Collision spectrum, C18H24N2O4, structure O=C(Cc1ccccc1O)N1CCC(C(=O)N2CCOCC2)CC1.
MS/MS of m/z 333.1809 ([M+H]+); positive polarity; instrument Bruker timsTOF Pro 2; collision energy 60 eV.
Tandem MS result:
strong (>30%): 77.0382 84.0813 107.0500 112.0759 136.0878
medium (5-30%): 70.0650 79.0554 88.0758 94.0642 107.0464 108.0694
weak (<5%): 82.0644 98.0970 118.0368 185.0859
Collision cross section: 181.1
